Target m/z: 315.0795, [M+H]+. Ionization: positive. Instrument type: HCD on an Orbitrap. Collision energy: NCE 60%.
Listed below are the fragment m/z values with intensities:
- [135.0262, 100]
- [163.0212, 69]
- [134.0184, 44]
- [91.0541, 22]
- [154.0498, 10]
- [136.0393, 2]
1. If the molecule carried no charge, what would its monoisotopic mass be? 314.0725
2. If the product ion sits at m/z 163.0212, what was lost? C7H8N2O2
3. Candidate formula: C16H14N2O3S
4. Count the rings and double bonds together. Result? 11
5. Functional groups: amide; pyridine; furan; thiophene
6. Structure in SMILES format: Cn1cccc(C(=O)NCc2cc(-c3ccoc3)cs2)c1=O
7. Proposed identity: N-{[4-(furan-3-yl)thiophen-2-yl]methyl}-1-methyl-2-oxo-1,2-dihydropyridine-3-carboxamide
